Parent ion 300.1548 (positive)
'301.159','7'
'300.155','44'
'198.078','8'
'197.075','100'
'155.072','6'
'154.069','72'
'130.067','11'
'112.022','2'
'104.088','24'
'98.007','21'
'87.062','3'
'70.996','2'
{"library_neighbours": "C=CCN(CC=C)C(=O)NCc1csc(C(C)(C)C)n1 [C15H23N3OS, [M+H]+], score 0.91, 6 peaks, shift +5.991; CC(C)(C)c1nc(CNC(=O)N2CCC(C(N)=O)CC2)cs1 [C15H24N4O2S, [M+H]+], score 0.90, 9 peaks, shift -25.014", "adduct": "[M+H]+", "neutral_mass": "299.1468", "formula": "C14H22FN3OS", "smiles": "c1(C(C)(C)C)nc(CNC(=O)N2CCCC2CF)cs1", "instrument": "Bruker timsTOF Pro 2", "collision_energy": "stepped 20/40/60 eV", "ccs": "169.3"}
